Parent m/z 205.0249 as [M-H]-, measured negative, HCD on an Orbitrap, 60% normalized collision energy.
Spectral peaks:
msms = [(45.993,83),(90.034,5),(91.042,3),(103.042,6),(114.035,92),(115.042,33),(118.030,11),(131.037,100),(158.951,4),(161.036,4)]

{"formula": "C9H6N2O4", "groups": "carboxylic acid, nitro, benzene ring, indole", "name": "7-Nitroindole-2-carboxylic acid", "smiles": "O=C(O)c1cc2cccc([N+](=O)[O-])c2[nH]1"}
